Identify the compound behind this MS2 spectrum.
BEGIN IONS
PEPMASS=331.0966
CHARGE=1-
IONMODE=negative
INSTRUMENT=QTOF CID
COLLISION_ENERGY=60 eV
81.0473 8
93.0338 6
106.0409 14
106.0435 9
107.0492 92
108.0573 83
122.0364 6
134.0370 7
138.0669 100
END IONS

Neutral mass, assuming [M-H]-: 331.0966 + 1.0073 = 332.1039 Da.
formula_candidates=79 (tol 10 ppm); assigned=C16H17ClN4O2; error=-0.4 ppm; rdbe=10
Fragment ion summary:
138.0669 C6H8N3O-, loss of C10H8ClNO
122.0364 C5H4N3O-, loss of C11H12ClNO
108.0573 C5H6N3-, loss of C11H10ClNO2
106.0409 C5H4N3-, loss of C11H12ClNO2
81.0473 C4H5N2-, loss of C12H11ClN2O2
Pieces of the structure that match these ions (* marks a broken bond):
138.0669 *Nc1cc(COC)ncn1
108.0573 *Cc1cc(N*)ncn1
106.0409 *Cc1cc(N*)ncn1
81.0473 *c1cc(*)ncn1
So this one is 6-chloro-N-[6-(methoxymethyl)pyrimidin-4-yl]-1,2,3,4-tetrahydroisoquinoline-2-carboxamide, C16H17ClN4O2, with SMILES COCc1cc(NC(=O)N2CCc3cc(Cl)ccc3C2)ncn1.
